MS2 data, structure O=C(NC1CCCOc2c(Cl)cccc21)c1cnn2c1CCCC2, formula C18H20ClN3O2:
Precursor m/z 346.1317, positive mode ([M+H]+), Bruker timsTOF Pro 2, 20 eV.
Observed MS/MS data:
123.0926, Intensität 4 <C7H11N2+>
146.0736, Intensität 3
149.0716, Intensität 9 <C8H9N2O+>
166.0978, Intensität 54 <C8H12N3O+>
181.0419, Intensität 47 <C10H10ClO+>
346.1329, Intensität 100 <C18H21ClN3O2+>
Collision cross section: 184.3
